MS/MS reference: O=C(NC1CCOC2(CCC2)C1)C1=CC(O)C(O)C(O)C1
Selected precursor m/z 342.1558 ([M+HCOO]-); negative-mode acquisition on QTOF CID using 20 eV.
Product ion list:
ABUNDANT (above 30% of base peak) | 342.156 296.150 278.140 260.129
LESS ABUNDANT (5-30%) | 250.144 222.114 111.045
LOW ABUNDANCE (below 5%) | 252.124
CCS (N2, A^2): 182.9
